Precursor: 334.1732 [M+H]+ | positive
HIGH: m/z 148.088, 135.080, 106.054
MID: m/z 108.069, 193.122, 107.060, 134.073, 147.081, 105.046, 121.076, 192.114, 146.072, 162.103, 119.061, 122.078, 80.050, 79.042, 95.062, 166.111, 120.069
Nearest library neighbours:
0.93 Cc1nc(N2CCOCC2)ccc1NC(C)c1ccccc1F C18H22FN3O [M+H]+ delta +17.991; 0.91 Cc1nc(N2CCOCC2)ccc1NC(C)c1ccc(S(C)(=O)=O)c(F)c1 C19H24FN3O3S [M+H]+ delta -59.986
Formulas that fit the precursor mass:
C10H23ClF3N7 (+1.1 ppm), C18H21F2N3O (+2.0 ppm), C10H25F2N5O3S (+3.9 ppm); 33 CHNOPSFCl formulas within 10 ppm
Provide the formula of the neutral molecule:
C18H21F2N3O
Rings/DBs:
9
Groups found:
benzene ring; pyridine; morpholine; aryl fluoride
Give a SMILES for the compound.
Cc1nc(N2CCOCC2)ccc1NC(C)c1cc(F)cc(F)c1
MS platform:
Bruker timsTOF Pro 2
Which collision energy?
60 eV
Collision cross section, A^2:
184.7
